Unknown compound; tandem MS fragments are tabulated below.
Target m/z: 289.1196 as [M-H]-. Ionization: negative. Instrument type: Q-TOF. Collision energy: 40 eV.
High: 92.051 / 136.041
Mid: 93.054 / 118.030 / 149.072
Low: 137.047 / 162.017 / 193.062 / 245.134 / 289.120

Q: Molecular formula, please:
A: C15H18N2O4
Q: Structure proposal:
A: O=C(CN1CCCCCC1=O)Nc1ccc(C(=O)O)cc1
